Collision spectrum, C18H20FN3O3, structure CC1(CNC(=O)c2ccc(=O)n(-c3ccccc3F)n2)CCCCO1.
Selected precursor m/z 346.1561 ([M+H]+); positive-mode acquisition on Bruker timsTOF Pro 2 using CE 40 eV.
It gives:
93.071=0.033,
95.030=0.133 C6H4F+,
95.086=0.310 C7H11+,
96.045=0.037,
113.097=0.064 C7H13O+,
123.036=0.509,
133.046=0.263,
189.047=0.410 C10H6FN2O+,
191.062=0.188 C10H8FN2O+,
217.042=1.000 C11H6FN2O2+,
234.068=0.240 C11H9FN3O2+,
235.053=0.030
CCS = 184.3
